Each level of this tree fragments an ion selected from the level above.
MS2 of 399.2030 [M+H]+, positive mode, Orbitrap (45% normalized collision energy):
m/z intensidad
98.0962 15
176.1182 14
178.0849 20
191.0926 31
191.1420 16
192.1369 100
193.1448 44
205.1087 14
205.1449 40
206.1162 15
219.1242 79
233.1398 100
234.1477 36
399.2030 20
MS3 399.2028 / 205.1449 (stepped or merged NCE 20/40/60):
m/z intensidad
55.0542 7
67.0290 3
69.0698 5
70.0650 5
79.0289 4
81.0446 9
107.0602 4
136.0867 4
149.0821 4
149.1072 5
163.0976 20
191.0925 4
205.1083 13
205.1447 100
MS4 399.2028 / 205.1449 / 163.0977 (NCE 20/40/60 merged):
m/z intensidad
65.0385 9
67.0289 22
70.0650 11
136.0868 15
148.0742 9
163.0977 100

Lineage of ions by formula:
C21H27N4O4+, minus C10H10O4 gives C11H17N4+, minus C3H6 gives C8H11N4+
1. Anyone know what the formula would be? C21H26N4O4
2. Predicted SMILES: COc1cc(C(C)=O)ccc1OCC(=O)Nc1cc(N2CCC(C)CC2)ncn1
